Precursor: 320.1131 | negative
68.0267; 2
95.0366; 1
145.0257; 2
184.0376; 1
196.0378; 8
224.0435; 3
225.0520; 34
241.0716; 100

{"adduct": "[M-H]-", "formula": "C15H14F3N5", "smiles": "FC(F)(F)c1cccc(C(NCc2cc[nH]c2)c2nnc[nH]2)c1", "instrument": "Bruker timsTOF Pro 2", "collision_energy": "stepped 20/40/60 eV", "ccs": "175.0"}
